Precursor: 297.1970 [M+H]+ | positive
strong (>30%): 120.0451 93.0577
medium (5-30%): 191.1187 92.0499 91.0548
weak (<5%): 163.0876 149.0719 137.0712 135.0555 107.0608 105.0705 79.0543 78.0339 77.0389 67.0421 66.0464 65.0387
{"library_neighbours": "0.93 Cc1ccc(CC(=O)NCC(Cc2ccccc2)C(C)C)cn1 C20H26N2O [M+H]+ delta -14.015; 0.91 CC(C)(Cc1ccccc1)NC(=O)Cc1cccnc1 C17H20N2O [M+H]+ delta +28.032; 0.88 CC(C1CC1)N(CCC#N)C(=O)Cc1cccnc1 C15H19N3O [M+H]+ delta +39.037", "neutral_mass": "296.1889", "formula": "C19H24N2O", "fragments": "191.1187 C11H15N2O+, 137.0712 C7H9N2O+, 120.0451 C7H6NO+, 93.0577 C6H7N+, 92.0499 C6H6N+, 91.0548 C7H7+, 65.0387 C5H5+", "groups": "amide; benzene ring; pyridine", "name": "N-(2-benzyl-3-methylbutyl)-2-(pyridin-3-yl)acetamide", "smiles": "CC(C)C(CNC(=O)Cc1cccnc1)Cc1ccccc1", "instrument": "Bruker timsTOF Pro 2", "collision_energy": "60 eV", "ccs": "177.7"}
